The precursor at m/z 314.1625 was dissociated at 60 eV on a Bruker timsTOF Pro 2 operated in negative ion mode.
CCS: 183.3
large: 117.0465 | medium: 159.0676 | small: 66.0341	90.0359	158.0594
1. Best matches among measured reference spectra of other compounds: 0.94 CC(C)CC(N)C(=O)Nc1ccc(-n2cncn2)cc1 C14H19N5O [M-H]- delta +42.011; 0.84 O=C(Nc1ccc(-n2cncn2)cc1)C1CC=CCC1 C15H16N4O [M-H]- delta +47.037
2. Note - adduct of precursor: [M-H]-
3. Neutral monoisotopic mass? 315.1695
4. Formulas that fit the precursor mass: C16H21N5O2 (+0.8 ppm), C16H29NOS2 (+2.3 ppm), C8H26ClN9S (-7.2 ppm), C14H20F3N5 (+8.6 ppm); 24 CHNOPSFCl formulas within 10 ppm
5. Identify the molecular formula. C16H21N5O2
6. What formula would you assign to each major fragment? 159.0676 C8H7N4-
7. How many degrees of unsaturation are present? 9
8. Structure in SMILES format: CC(NC1CCOCC1)C(=O)Nc1ccc(-n2cncn2)cc1
